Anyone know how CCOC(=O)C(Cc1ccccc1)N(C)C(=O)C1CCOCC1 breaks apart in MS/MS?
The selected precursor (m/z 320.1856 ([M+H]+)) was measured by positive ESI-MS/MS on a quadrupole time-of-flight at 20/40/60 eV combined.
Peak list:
67.0546 47 C5H7+
85.0652 144 C5H9O+
105.0699 34 C8H9+
113.0600 32 C6H9O2+
118.0653 29
119.0733 146
134.0969 999 C9H12N+
208.1342 772 C12H18NO2+
246.1495 69 C15H20NO2+
274.1444 104 C16H20NO3+
320.1867 76 C18H26NO4+
CCS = 172.6
